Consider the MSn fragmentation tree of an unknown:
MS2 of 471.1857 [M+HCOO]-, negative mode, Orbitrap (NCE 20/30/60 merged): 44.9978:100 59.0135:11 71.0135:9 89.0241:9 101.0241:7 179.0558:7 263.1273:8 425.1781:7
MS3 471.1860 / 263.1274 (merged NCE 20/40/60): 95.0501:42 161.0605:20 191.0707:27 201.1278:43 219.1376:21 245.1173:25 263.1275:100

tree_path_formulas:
C22H31O11-, minus C7H12O7 gives C15H19O4-
Which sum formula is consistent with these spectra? C21H30O9. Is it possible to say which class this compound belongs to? Prenol lipids / Terpene lactones. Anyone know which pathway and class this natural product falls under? Terpenoids; Sesquiterpenoids; Guaiane sesquiterpenoids. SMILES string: OC1C(OC2CC3C(C2=C)C2OC(=O)C(=C)C2CCC3(C)O)OC(CO)C(O)C1O. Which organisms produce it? Ixeris repens, Taraxacum platycarpum, Taraxacum officinale, Taraxacum laevigatum, among others.
